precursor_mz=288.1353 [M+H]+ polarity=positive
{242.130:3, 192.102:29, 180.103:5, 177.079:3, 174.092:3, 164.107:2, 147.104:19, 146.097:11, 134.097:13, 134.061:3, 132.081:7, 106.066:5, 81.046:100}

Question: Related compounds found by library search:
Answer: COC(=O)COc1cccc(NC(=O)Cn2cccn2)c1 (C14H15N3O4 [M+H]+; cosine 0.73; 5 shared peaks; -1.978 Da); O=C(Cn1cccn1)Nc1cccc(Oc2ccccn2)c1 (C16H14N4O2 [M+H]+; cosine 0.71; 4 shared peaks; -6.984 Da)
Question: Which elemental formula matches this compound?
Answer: C15H17N3O3
Question: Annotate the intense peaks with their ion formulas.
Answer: 192.102 C11H14NO2+; 147.104 C10H13N+; 146.097 C10H12N+; 134.097 C9H12N+; 81.046 C4H5N2+
Question: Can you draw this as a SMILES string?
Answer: CC(C)(C(=O)O)c1ccc(NC(=O)Cn2cccn2)cc1
Question: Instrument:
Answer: Bruker timsTOF Pro 2
Question: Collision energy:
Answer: 40 eV
Question: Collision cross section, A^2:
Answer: 171.7
